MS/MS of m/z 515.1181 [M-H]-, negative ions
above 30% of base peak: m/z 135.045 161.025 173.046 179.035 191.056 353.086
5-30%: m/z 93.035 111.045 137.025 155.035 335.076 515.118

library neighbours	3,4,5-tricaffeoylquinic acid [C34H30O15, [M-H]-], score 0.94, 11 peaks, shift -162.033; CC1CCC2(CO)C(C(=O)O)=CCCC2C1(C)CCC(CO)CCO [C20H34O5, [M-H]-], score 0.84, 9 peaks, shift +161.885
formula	C25H24O12
fragments	191.056 C7H11O6-, 179.035 C9H7O4-, 173.046 C7H9O5-, 161.025 C9H5O3-, 135.045 C8H7O2-
class	Organooxygen compounds / Alcohols and polyols
np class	Shikimates and Phenylpropanoids / Phenylpropanoids (C6-C3)
smiles	O=C(C=Cc1ccc(O)c(O)c1)OC1CC(O)(C(=O)O)CC(O)C1OC(=O)C=Cc1ccc(O)c(O)c1
instrument	Orbitrap ID-X
collision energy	NCE 20/30/60 merged
